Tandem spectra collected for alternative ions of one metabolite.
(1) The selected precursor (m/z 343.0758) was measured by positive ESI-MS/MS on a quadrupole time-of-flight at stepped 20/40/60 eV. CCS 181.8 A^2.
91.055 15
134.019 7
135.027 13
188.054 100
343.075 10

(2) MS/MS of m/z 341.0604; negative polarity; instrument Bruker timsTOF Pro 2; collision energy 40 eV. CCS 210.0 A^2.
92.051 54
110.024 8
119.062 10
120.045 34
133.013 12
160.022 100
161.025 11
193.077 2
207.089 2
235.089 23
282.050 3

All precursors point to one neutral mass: 342.0685 from 343.0758 as [M+H]+; 342.0677 from 341.0604 as [M-H]-.
Molecular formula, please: C17H14N2O4S. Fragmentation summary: from the [M-H]- precursor, 160.022 C9H6NS-; 120.045 C7H6NO-; 110.024 C5H4NO2-; 92.051 C6H6N-. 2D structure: CC(NC(=O)c1cc(C(=O)O)co1)c1nc(-c2ccccc2)cs1.
